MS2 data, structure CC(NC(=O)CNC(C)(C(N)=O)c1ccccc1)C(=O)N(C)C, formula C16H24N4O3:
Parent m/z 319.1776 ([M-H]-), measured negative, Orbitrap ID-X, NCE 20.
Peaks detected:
[41.9981, 38%] [CNO-] [112.0400, 2%] [C5H6NO2-] [148.0764, 100%] [C9H10NO-] [170.0933, 12%] [C7H12N3O2-] [231.1138, 2%] [C13H15N2O2-] [276.1719, 35%] [C15H22N3O2-] [319.1781, 8%] [C16H23N4O3-]
